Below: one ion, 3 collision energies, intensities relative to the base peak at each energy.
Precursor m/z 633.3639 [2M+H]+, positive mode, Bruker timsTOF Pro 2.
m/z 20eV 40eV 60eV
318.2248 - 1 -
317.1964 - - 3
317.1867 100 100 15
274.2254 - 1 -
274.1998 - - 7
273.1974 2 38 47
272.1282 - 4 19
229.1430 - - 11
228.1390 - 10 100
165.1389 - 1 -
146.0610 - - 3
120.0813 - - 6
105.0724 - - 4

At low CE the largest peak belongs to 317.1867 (C18H25N2O3+); by high CE, 228.1390 (C15H18NO+) is largest.
Question: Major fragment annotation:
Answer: 317.1867 C18H25N2O3+, 273.1974 C17H25N2O+, 272.1282 C16H18NO3+, 228.1390 C15H18NO+
Question: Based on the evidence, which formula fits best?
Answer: C18H24N2O3
Question: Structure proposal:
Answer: CN(C)CCc1ccc(NC(=O)C2(C(=O)O)CC=CCC2)cc1
